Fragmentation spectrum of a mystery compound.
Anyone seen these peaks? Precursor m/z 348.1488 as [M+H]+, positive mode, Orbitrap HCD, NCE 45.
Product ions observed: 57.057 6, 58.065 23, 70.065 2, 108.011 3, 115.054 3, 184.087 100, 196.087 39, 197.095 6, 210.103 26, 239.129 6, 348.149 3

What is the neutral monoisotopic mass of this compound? 347.1416. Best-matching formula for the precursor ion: C16H22N5O2S+. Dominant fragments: 210.103 C13H12N3+, 196.087 C12H10N3+, 184.087 C11H10N3+. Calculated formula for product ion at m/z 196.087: C12H10N3+. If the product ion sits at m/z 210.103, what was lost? C3H10N2O2S. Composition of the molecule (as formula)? C16H21N5O2S. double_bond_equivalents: 9. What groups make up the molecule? aniline nitrogen; sulfonamide; benzene ring. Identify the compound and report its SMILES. c1(N2CC(N(C)S(=O)(=O)N(C)C)C2)ccc(-c2ccccc2)nn1.
